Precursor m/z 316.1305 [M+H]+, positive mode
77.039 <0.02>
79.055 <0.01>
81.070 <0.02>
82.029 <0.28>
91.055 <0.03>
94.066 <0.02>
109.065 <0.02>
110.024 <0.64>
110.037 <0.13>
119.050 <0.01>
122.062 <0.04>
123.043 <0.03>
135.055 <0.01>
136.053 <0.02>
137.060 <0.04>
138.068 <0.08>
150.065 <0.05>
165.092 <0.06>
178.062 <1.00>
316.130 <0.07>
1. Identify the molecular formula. C16H17N3O4
2. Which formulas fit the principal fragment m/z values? 178.062 C8H8N3O2+, 110.037 C4H4N3O+, 82.029 C4H4NO+
3. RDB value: 10
4. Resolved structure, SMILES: CCOc1ccc(OC(C)c2nnc(-c3ocnc3C)o2)cc1
5. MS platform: Bruker timsTOF Pro 2
6. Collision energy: stepped 20/40/60 eV
